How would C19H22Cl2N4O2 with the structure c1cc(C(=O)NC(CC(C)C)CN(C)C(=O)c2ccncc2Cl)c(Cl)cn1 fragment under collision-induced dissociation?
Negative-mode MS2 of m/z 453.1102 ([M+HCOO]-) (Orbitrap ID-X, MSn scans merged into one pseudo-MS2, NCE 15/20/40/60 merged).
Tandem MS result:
44.998,3%
111.996,11% <C5H3ClN->
169.017,6% <C7H6ClN2O->
407.105,100% <C19H21Cl2N4O2->
